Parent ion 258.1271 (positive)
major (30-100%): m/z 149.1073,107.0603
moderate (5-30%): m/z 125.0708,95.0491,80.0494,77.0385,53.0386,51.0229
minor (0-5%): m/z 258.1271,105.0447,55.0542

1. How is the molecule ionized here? [M+H]+
2. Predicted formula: C11H19N3O2S
3. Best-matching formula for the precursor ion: C11H20N3O2S+
4. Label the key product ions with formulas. 149.1073 C9H13N2+; 107.0603 C6H7N2+; 105.0447 C6H5N2+; 53.0386 C4H5+
5. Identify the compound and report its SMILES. CCS(=O)(=O)NC(C)c1cc2n(n1)CCCC2
6. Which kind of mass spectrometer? Orbitrap ID-X, MSn scans merged into one pseudo-MS2
7. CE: merged NCE 15/20/40/60
